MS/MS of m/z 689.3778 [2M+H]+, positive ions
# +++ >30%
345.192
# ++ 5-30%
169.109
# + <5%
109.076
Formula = C18H24N4O3
Precursor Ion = C36H49N8O6+
Groups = amide, methoxy, benzene ring, pyrrolidine
Smiles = C(C(=O)N1CC(OC)C(c2c[nH]nn2)C1)c1cccc(OCCC)c1
Instrument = Bruker timsTOF Pro 2
Collision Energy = 40 eV
Ccs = 260.6
